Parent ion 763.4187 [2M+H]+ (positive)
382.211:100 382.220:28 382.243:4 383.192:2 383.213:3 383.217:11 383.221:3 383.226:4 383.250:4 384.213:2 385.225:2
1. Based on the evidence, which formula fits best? C22H27N3O3
2. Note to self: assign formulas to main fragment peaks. 382.211 C22H28N3O3+
3. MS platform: Bruker timsTOF Pro 2
4. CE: 20 eV
5. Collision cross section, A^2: 289.3
